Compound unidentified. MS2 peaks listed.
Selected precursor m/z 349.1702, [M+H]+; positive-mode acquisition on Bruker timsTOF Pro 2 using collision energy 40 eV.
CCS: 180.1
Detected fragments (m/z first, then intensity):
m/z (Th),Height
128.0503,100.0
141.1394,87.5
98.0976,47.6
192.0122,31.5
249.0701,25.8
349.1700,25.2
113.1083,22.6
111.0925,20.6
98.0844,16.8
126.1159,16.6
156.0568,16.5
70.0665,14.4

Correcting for [M+H]+, the parent compound comes out at 349.1702 - 1.0073 = 348.1629 Da.
55 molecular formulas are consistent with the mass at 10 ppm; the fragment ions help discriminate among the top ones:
C25H20N2 +0.8 ppm, 84%
C15H18F2N8 +1.9 ppm, 89%
C22H21FN2O -2.5 ppm, 78%
C17H24N4O2S +2.7 ppm, 96%
C19H25ClN2O2 +7.1 ppm, 84%
m/z 192.0122 cannot arise from C15H18F2N8, but from C17H24N4O2S it is readily C9H6NO2S+.
With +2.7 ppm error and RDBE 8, C17H24N4O2S fits the fragments better than the alternatives.
Product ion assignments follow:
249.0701 C12H13N2O2S+, loss of C5H12N2
192.0122 C9H6NO2S+, loss of C8H19N3
141.1394 C8H17N2+, loss of C9H8N2O2S
128.0503 C9H6N+, loss of C8H19N3O2S
98.0976 C6H12N+, loss of C11H13N3O2S
The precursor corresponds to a C17H24N4O2S species with structure S(=O)(=O)(NC(C)CN1CCN(C)CC1)c1cccc2cnccc12.
